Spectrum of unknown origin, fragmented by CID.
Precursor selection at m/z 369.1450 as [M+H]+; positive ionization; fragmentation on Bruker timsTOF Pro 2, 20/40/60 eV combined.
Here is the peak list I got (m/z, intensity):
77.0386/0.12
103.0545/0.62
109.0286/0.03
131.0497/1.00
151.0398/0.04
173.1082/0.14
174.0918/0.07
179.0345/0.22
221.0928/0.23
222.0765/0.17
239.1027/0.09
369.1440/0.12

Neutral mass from [M+H]+: 369.1450 - 1.0073 = 368.1377 Da.
Q: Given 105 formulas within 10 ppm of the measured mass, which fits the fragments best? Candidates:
C13H20N8O3S -0.5 ppm, 100%
C20H20N2O5 +1.4 ppm, 100%
C17H21FN2O6 -1.7 ppm, 100%
C15H21ClN6O3 +3.7 ppm, 100%
Rather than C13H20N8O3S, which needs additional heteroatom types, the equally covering C20H20N2O5 is selected (+1.4 ppm, RDBE 12).
Observed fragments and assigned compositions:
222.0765 C11H12NO4+, loss of C9H9NO
221.0928 C11H13N2O3+, loss of C9H8O2
179.0345 C9H7O4+, loss of C11H14N2O
131.0497 C9H7O+, loss of C11H14N2O4
103.0545 C8H7+, loss of C12H14N2O5
Matched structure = 2-[3-(5-oxo-7-phenyl-1,4-diazepane-1-carbonyl)phenoxy]acetic acid, C20H20N2O5, O=C(O)COc1cccc(C(=O)N2CCNC(=O)CC2c2ccccc2)c1
